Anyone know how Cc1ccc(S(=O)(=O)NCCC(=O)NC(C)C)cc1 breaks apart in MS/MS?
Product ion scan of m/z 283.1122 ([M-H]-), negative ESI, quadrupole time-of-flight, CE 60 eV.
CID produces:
- DOMINANT (> 30 %): 106.066 78.973 [HNO2S-] 170.027 [C7H8NO2S-] 79.982 [H2NO2S-]
- INTERMEDIATE (5–30 %): 100.078 [C5H10NO-] 84.045 [C4H6NO-] 63.962 [O2S-] 107.051
